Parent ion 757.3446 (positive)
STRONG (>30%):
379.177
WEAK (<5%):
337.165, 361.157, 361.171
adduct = [2M+H]+
formula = C21H22N4O3
fragments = 379.177 C21H23N4O3+
rdbe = 13
groups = amide, benzene ring, imidazole
smiles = CC(=O)Nc1cccc(C(=O)Nc2ccc3[nH]c(C4CCCO4)nc3c2)c1C
instrument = Bruker timsTOF Pro 2
collision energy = 20/40/60 eV combined
ccs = 281.4
